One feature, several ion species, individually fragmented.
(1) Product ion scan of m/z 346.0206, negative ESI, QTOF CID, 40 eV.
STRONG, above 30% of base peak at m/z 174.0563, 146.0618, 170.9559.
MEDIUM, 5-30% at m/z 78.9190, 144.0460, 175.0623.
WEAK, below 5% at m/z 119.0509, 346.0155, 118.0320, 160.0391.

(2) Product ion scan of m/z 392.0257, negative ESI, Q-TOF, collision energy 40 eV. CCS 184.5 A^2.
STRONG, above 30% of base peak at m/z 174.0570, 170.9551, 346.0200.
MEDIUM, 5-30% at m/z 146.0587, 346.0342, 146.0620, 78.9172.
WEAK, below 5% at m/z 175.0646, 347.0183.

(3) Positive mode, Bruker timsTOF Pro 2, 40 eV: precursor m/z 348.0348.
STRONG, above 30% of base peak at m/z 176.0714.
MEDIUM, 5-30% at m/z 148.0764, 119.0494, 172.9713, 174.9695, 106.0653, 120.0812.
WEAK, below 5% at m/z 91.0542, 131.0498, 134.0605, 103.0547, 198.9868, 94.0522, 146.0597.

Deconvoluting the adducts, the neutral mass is 347.0279 from 346.0206 as [M-H]-; 347.0275 from 392.0257 as [M+HCOO]-; 347.0275 from 348.0348 as [M+H]+.
Q: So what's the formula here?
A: C15H14BrN3O2
Q: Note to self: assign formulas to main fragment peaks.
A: from the [M-H]- precursor, 174.0563 C10H8NO2-; 170.9559 C5H4BrN2-; 146.0618 C9H8NO-; 144.0460 C9H6NO-; 78.9190 Br-
Q: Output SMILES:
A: CC(Nc1ccc(Br)cn1)c1ccc2c(c1)NC(=O)CO2
